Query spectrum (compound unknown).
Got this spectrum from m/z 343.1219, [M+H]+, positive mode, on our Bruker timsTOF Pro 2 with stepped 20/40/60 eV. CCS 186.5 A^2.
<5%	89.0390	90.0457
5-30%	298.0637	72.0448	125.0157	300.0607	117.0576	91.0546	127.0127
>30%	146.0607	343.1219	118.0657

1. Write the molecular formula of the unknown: C19H19ClN2O2
2. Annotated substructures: amide; benzene ring; aryl chloride
3. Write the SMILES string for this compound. CN(C)C(=O)c1ccc2c(c1)CCN2C(=O)Cc1ccccc1Cl
